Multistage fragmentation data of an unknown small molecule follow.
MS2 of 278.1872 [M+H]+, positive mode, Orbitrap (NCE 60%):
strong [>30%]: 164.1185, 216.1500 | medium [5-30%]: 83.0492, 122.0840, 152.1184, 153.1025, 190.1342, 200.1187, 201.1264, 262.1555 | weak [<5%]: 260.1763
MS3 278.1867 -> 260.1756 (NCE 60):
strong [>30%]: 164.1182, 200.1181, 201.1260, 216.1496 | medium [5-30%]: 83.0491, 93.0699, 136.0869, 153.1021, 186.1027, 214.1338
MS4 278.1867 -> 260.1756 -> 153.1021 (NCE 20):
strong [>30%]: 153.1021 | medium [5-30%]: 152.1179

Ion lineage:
C15H24N3O2+ -(H2O)-> C15H22N3O+
Formula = C15H23N3O2
Name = 2-{1-[4-methyl-6-(propan-2-yl)pyrimidin-2-yl]piperidin-4-yl}acetic acid
Smiles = Cc1cc(C(C)C)nc(N2CCC(CC(=O)O)CC2)n1
